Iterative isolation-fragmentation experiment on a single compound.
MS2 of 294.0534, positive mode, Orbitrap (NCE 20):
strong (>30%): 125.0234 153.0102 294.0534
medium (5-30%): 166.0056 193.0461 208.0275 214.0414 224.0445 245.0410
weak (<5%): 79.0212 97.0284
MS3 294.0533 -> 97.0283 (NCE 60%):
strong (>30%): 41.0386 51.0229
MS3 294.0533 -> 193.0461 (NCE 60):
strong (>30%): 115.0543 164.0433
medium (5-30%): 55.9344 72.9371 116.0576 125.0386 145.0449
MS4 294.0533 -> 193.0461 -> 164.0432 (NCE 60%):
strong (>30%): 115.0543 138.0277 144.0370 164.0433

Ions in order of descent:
C14H13ClNO4+ -(C9H8ClNO2)-> C5H5O2+
- Adduct: [M+H]+
- Predicted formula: C14H12ClNO4
- Top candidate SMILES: Cc1cc(Cl)ccc1C(=O)NCc1ccc(C(=O)O)o1
